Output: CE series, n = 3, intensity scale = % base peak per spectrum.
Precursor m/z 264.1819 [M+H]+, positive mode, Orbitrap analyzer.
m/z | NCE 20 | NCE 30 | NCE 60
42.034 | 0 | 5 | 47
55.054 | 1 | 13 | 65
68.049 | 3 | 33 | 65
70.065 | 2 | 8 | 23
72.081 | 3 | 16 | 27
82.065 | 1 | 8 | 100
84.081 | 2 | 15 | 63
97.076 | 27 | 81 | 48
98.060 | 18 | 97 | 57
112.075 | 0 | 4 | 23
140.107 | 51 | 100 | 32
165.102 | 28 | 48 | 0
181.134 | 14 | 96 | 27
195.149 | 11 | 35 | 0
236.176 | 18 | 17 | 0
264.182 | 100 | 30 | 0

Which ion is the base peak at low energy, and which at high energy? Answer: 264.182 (C13H22N5O+) and 82.065 (C5H8N+), respectively.
Fragments	181.134 C10H17N2O+; 165.102 C9H13N2O+; 140.107 C8H14NO+; 112.075 C6H10NO+; 98.060 C5H8NO+; 97.076 C5H9N2+; 84.081 C5H10N+; 82.065 C5H8N+
Formula	C13H21N5O
Smiles	Cn1cc(CN2CCC(C(=O)N3CCCC3)C2)nn1
